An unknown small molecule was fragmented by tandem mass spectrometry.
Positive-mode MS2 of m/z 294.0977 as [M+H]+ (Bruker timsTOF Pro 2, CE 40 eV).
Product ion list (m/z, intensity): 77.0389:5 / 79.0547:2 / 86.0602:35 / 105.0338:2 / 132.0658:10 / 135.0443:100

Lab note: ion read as [M+H]+, so M = 294.0977 - 1.0073 = 293.0904 Da.
Taking C14H15NO6 from the 33 candidates at 10 ppm (+1.7 ppm error, RDBE 8).
Main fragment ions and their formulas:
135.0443 C8H7O2+, loss of C6H9NO4; methylenedioxybenzyl or methoxybenzoyl
132.0658 C5H10NO3+, loss of C9H6O3
86.0602 C4H8NO+, loss of C10H8O5
77.0389 C6H5+, loss of C8H11NO6; phenyl
Everything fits O=C(O)C1COCCN1C(=O)Cc1ccc2c(c1)OCO2, a C14H15NO6 molecule.
